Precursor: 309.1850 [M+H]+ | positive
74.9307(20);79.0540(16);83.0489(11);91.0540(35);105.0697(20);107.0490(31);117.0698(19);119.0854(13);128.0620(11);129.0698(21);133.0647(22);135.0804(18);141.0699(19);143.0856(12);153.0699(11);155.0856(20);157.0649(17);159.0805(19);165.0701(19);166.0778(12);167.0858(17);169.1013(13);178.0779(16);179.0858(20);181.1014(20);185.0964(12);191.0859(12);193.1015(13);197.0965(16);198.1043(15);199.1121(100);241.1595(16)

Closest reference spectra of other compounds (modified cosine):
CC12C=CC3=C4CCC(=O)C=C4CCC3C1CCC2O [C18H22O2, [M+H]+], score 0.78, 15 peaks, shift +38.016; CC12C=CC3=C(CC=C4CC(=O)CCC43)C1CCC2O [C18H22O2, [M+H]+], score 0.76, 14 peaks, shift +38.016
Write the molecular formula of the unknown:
C21H24O2
Formula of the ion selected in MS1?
C21H25O2+
Product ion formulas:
199.1121 C14H15O+, 133.0647 C9H9O+, 129.0698 C10H9+, 107.0490 C7H7O+, 91.0540 C7H7+
What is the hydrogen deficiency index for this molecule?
10
Which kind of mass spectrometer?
Orbitrap ID-X
CE:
60% (normalized)
